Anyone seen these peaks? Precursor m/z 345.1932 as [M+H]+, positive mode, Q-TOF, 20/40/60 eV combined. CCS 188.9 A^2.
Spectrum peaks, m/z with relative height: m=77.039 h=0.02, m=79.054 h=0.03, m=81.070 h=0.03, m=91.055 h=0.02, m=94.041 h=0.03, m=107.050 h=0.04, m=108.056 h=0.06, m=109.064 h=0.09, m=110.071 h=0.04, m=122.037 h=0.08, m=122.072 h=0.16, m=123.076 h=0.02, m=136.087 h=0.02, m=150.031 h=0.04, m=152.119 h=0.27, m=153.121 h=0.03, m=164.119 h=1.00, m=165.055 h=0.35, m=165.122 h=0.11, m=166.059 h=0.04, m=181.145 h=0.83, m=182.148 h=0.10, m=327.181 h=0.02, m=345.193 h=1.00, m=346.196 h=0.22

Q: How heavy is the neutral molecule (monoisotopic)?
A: 344.1848
Q: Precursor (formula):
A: C18H25N4O3+
Q: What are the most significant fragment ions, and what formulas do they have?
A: 181.145 C9H17N4+; 165.055 C9H9O3+; 164.119 C9H14N3+; 152.119 C8H14N3+; 122.072 C6H8N3+; 122.037 C5H4N3O+; 109.064 C7H9O+; 108.056 C5H6N3+
Q: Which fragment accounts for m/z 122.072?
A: C6H8N3+
Q: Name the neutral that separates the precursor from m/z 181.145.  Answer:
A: C9H8O3
Q: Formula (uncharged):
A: C18H24N4O3
Q: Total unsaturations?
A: 9
Q: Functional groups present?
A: amide; phenol; methoxy; benzene ring
Q: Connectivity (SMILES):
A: COc1cc(C)cc(C(=O)NCCc2nnc3n2CCCCC3)c1O
Q: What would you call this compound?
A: 2-hydroxy-3-methoxy-5-methyl-N-(2-{5H,6H,7H,8H,9H-[1,2,4]triazolo[4,3-a]azepin-3-yl}ethyl)benzamide
